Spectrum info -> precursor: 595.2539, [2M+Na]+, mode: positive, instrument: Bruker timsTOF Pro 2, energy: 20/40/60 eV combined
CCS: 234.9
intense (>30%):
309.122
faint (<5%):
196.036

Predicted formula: C16H18N2O3
Which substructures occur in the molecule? amide; alcohol; methoxy; benzene ring; pyridine; pyrrolidine
Compound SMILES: c1cnc(C(=O)N2CC(OC)CC2CO)c2ccccc12
